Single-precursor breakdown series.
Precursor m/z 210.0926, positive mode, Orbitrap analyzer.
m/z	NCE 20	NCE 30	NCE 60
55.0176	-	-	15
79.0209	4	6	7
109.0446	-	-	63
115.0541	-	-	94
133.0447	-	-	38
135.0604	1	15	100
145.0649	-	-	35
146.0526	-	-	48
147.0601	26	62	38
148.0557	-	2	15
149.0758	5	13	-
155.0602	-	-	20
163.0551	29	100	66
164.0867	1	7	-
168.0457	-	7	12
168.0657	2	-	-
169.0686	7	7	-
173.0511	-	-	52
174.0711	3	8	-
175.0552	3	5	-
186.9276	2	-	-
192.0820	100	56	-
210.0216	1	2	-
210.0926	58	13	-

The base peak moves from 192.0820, C11H11FNO+, at the lowest energy to 135.0604, C9H8F+, at the highest.
adduct	[M+H]+
formula	C11H12FNO2
smiles	O=C(O)C1CNCC1c1cccc(F)c1
